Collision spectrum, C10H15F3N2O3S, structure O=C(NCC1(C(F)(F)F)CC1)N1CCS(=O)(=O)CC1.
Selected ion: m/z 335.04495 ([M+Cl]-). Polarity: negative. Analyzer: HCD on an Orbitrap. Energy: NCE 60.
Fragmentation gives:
41.99815=11 <CNO->
63.96191=100 <O2S->
64.96974=11 <HO2S->
134.02745=13 <C4H8NO2S->
